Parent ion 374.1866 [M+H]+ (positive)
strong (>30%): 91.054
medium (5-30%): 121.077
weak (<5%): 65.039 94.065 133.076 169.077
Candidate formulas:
C23H23N3O2 (+0.8 ppm), C13H29F2N5OS2 (+3.1 ppm), C14H29ClFN3O5 (+3.6 ppm), C16H28FN5S2 (+6.2 ppm), C11H20F5N9 (+8.4 ppm); 68 CHNOPSFCl formulas within 10 ppm
Write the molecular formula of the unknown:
C23H23N3O2
Proposed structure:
O=C(NC1CCCc2c1cnn2Cc1ccccc1)C1Cc2ccccc2O1
MS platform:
Bruker timsTOF Pro 2
Collision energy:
60 eV
Collision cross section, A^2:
196.2
